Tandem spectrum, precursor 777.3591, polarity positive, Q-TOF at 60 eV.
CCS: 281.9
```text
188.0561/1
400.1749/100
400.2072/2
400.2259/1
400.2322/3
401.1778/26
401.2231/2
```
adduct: [2M+Na]+
formula: C21H23N5O2
precursor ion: C42H46N10NaO4+
fragments: 400.1749 C21H23N5NaO2+
smiles: CC1Cc2c(C(=O)N3CC(c4cnc5ccccc5n4)C3)nn(C)c2C(C)O1
